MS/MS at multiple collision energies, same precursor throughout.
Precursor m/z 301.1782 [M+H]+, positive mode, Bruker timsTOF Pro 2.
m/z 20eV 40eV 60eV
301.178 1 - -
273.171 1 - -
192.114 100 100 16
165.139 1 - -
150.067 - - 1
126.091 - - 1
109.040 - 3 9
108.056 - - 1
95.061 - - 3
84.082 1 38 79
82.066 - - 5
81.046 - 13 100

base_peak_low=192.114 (C10H14N3O+); base_peak_high=81.046 (C4H5N2+)
{"fragments": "192.114 C10H14N3O+; 84.082 C5H10N+; 81.046 C4H5N2+", "formula": "C15H20N6O", "smiles": "O=C(Cc1ccn[nH]1)N1CCCC1Cn1cc(C2CC2)nn1"}
